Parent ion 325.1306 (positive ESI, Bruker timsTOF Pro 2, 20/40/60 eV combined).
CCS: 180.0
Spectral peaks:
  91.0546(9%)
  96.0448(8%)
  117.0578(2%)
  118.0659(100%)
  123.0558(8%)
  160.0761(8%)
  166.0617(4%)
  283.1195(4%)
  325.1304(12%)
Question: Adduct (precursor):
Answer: [M+H]+
Question: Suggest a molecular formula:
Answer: C17H16N4O3
Question: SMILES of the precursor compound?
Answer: CC(=O)N1c2ccccc2CC1c1nc(Cc2cnc(C)o2)no1
